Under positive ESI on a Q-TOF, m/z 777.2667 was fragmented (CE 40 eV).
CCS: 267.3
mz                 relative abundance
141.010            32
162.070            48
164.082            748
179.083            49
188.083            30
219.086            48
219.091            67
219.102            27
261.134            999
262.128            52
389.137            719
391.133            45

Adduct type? [2M+H]+. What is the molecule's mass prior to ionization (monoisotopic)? 388.1302. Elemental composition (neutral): C19H21ClN4O3. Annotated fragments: 261.134 C13H17N4O2+, 164.082 C8H10N3O+, 141.010 C7H6ClO+. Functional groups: amide; benzene ring; pyrazole; aryl chloride. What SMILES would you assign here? CCC(CNC(=O)c1cc(Cn2cc(C)cn2)on1)Oc1ccccc1Cl.
